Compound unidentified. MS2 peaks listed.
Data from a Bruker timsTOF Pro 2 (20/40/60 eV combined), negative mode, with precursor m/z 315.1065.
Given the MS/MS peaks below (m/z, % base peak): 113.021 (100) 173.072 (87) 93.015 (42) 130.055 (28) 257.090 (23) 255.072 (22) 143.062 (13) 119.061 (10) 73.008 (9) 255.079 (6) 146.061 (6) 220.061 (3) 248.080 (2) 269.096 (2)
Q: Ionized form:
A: [M-H]-
Q: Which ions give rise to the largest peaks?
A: 143.062 C9H7N2-; 113.021 C6H3F2-; 93.015 C6H2F-; 73.008 C6H-
Q: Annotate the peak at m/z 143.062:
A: C9H7N2-
Q: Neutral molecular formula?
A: C16H14F2N4O
Q: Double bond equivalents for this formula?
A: 11
Q: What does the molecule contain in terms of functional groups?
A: alcohol; aniline nitrogen; benzene ring; aryl fluoride
Q: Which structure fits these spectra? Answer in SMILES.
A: OCc1cn(-c2ccc(NCc3ccc(F)c(F)c3)cc2)nn1
